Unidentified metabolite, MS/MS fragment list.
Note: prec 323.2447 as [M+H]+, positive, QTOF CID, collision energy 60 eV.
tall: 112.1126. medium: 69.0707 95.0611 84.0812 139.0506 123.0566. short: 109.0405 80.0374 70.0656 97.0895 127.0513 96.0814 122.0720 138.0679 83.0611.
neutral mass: 322.2369
precursor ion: C17H31N4O2+
fragments: 139.0506 C6H7N2O2+; 123.0566 C6H7N2O+; 112.1126 C7H14N+; 109.0405 C5H5N2O+; 95.0611 C5H7N2+; 84.0812 C5H10N+; 80.0374 C4H4N2+; 69.0707 C5H9+
diagnostic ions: 84.0812 = tetrahydropyridinium (piperidine type)
formula: C17H30N4O2
rdbe: 5
groups: ester; secondary amine; tertiary amine; piperidine; pyrazole
smiles: CC1CC(NCc2c(C(=O)OC(C)(C)C)cnn2C)CCN1C
name: tert-butyl 5-{[(1,2-dimethylpiperidin-4-yl)amino]methyl}-1-methyl-1H-pyrazole-4-carboxylate
